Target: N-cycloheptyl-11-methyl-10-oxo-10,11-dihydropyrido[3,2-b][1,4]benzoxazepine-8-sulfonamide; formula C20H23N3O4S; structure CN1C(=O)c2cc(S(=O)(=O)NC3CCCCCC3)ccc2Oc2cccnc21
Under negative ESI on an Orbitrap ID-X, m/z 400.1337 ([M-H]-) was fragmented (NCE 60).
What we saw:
strong (>30%): 121.0653 63.9619
medium (5-30%): 304.0373 272.0256 243.0223 239.0692 225.0661 215.0278 212.0584 198.0664 147.0557 135.0269 106.0419 64.9697
